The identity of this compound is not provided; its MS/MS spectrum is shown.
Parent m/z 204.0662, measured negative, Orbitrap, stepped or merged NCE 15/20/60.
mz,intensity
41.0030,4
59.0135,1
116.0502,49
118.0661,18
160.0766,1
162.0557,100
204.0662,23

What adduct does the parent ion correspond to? [M-H]-. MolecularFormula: C11H11NO3. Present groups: carboxylic acid; amide; benzene ring. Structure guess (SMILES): CC(=O)N1c2ccccc2CC1C(=O)O.
